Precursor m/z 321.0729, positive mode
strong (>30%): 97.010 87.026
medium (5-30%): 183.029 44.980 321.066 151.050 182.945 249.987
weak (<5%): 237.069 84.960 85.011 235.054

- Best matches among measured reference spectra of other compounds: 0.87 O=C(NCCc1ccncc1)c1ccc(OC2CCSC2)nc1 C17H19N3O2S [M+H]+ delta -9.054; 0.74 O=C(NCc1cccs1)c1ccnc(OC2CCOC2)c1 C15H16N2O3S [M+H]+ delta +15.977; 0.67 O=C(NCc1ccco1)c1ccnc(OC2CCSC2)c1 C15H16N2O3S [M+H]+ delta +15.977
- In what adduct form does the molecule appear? [M+H]+
- Possible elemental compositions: C7H18ClFN6OS2 (+0.1 ppm), C15H16N2O2S2 (+0.9 ppm), C11H17Cl2F3N2O (-4.3 ppm), C15H11ClF2N4 (+5.0 ppm); 45 CHNOPSFCl formulas within 5 ppm
- Formula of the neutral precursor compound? C15H16N2O2S2
- What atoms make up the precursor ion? C15H17N2O2S2+
- Can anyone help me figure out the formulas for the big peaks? 237.069 C11H13N2O2S+; 235.054 C11H11N2O2S+; 151.050 C7H7N2O2+; 97.010 C5H5S+; 87.026 C4H7S+; 85.011 C4H5S+; 44.980 CHS+
- Give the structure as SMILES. O=C(NCc1cccs1)c1cccnc1OC1CCSC1
- Instrument: Orbitrap ID-X
- Which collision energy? merged NCE 15/20/60
